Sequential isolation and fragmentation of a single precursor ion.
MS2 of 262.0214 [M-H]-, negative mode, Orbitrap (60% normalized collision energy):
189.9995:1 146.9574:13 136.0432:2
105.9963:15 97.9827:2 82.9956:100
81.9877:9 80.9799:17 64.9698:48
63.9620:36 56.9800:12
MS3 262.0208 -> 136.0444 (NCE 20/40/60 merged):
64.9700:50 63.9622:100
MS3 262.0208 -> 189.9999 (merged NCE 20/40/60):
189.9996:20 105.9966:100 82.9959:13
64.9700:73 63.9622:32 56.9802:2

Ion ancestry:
C9H12NO4S2- -(C5H2O2S)-> C4H10NO2S-
C9H12NO4S2- -(C3H4O2)-> C6H8NO2S2-
Formula: C9H13NO4S2
Smiles: CCN(CC)S(=O)(=O)c1csc(C(=O)O)c1
